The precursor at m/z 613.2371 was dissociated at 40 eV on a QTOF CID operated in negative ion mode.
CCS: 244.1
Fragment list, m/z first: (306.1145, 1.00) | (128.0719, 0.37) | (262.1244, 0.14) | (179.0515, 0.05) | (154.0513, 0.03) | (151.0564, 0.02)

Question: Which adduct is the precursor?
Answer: [2M-H]-
Question: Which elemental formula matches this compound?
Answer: C16H18FNO4
Question: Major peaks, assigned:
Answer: 306.1145 C16H17FNO4-, 262.1244 C15H17FNO2-, 128.0719 C6H10NO2-
Question: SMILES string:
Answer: O=C(NC(CC1CC1)C(=O)O)C1COc2cc(F)ccc2C1
